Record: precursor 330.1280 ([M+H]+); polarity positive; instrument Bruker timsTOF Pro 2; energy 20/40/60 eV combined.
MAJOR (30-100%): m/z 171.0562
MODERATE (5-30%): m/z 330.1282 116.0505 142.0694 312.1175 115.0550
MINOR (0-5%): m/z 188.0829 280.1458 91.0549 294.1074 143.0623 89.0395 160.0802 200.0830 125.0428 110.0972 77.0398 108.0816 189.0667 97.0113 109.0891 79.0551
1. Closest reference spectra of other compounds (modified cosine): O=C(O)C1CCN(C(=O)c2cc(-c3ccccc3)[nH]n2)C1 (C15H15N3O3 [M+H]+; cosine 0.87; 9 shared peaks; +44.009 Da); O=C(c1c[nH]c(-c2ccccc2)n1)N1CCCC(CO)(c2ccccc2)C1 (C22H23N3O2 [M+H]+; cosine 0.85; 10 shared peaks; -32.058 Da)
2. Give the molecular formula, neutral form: C17H19N3O2S
3. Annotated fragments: 312.1175 C17H18N3OS+, 280.1458 C17H18N3O+, 188.0829 C10H10N3O+, 171.0562 C10H7N2O+, 142.0694 C7H12NS+
4. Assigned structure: C12CCC(CN(C(=O)c3cc(-c4ccccc4)[nH]n3)CC1)S2=O
5. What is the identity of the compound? 3-(5-phenyl-1H-pyrazole-3-carbonyl)-9lambda4-thia-3-azabicyclo[4.2.1]nonan-9-one
